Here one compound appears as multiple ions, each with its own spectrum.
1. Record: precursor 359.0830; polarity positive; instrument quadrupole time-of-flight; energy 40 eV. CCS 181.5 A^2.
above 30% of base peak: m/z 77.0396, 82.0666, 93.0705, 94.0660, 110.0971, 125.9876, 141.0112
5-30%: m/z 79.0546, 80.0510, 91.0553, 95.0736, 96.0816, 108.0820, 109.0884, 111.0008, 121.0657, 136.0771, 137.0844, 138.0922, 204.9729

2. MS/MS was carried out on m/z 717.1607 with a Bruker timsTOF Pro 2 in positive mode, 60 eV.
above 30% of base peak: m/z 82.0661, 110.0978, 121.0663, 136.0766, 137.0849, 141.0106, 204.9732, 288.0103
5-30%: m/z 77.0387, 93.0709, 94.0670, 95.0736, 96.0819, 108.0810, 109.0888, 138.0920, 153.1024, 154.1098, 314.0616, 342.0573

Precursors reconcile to 358.0757 from 359.0830 as [M+H]+; 358.0767 from 717.1607 as [2M+H]+.
FORMULA: C15H19ClN2O4S
FRAGMENTS: from the [2M+H]+ precursor, 141.0106 C7H6ClO+; 136.0766 C8H10NO+; 121.0663 C8H9O+; 110.0978 C7H12N+; 82.0661 C5H8N+
SMILES: COc1ccc(Cl)c(S(=O)(=O)NC2CCC(=O)NC2C2CC2)c1
